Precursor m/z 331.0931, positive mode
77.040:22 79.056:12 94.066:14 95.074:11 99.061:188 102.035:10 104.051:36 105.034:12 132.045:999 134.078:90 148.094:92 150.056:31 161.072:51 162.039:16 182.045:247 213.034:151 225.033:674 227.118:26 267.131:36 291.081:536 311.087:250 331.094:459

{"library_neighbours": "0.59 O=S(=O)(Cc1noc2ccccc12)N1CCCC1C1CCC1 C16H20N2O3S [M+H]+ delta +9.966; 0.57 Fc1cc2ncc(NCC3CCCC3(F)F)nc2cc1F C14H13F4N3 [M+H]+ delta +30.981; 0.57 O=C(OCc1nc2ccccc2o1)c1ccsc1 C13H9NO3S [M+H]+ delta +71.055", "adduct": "[M+H]+", "candidate_formulas": "C14H16F2N2O3S (+2.6 ppm), C11H20F2N2O3S2 (-7.6 ppm), C14H13F3N2O4 (+9.3 ppm); 83 CHNOPSFCl formulas within 10 ppm", "formula": "C14H16F2N2O3S", "smiles": "c1ccc2onc(CS(=O)(=O)N3CCC(F)(F)C(C)C3)c2c1", "instrument": "Bruker timsTOF Pro 2", "collision_energy": "20 eV", "ccs": "171.1"}
